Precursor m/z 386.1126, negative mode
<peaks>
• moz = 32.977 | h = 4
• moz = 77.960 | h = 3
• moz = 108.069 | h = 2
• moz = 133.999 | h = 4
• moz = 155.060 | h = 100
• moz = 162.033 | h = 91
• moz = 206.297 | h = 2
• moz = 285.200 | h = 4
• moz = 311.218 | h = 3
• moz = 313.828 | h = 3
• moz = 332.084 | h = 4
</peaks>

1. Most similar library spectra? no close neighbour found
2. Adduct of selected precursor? [M-H]-
3. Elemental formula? C20H16F3N3O2
4. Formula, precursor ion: C20H15F3N3O2-
5. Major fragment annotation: 155.060 C10H7N2-
6. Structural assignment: O=C(NCc1cccc(OCC(F)(F)F)c1)c1cnnc(-c2ccccc2)c1
7. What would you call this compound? 6-phenyl-N-{[3-(2,2,2-trifluoroethoxy)phenyl]methyl}pyridazine-4-carboxamide
8. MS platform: Bruker timsTOF Pro 2
9. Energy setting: 40 eV
10. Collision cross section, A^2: 208.6
